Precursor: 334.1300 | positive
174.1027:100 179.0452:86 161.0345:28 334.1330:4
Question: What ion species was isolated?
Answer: [M+H]+
Question: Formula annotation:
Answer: C18H15N5O2
Question: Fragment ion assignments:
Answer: 174.1027 C10H12N3+; 161.0345 C8H5N2O2+
Question: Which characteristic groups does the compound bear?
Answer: amide, benzene ring, furan, pyrazole
Question: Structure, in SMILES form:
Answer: Cc1ccn(-c2cccc(NC(=O)c3cc(-c4ccoc4)n[nH]3)c2)n1
Question: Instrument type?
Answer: Orbitrap ID-X
Question: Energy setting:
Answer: NCE 30
